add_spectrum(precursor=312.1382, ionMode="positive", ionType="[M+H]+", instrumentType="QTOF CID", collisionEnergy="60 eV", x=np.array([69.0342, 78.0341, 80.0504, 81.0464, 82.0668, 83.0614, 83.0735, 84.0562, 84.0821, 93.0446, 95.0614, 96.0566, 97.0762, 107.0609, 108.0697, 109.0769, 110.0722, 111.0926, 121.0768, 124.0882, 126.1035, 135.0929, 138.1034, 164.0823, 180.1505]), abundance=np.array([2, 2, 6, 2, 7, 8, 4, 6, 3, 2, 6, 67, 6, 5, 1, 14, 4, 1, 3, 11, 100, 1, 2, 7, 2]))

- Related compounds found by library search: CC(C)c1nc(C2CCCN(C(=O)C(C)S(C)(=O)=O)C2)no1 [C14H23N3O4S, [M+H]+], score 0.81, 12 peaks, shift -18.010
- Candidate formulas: C12H15F2N7O (+1.0 ppm), C14H21N3O3S (+1.8 ppm), C12H26NO4PS (-3.5 ppm); 34 CHNOPSFCl formulas within 10 ppm
- What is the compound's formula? C14H21N3O3S
- Which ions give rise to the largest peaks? 126.1035 C6H12N3+; 124.0882 C6H10N3+; 109.0769 C6H9N2+
- Molecular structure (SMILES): C=CCCS(=O)(=O)N1CCCC(c2noc(C3CC3)n2)C1
